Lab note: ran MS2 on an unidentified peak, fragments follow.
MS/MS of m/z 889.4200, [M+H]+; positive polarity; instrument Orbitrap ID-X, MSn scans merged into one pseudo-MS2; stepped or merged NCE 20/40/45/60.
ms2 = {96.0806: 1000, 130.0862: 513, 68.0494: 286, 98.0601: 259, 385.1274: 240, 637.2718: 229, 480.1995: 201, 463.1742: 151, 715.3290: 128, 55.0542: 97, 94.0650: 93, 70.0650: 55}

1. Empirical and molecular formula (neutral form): C49H54F2N8O6
2. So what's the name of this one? Ledipasvir
3. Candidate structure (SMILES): COC(=O)NC(C(=O)N1CC2(CC2)CC1c1ncc(-c2ccc3c(c2)C(F)(F)c2cc(-c4ccc5nc(C6C7CCC(C7)N6C(=O)C(NC(=O)OC)C(C)C)[nH]c5c4)ccc2-3)[nH]1)C(C)C
